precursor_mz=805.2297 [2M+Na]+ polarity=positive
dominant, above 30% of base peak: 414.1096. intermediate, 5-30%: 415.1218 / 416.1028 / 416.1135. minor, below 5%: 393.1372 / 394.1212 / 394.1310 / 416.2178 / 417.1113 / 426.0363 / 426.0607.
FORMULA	C21H18ClN5O
INSTRUMENT	Bruker timsTOF Pro 2
COLLISION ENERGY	20 eV
CCS	278.6
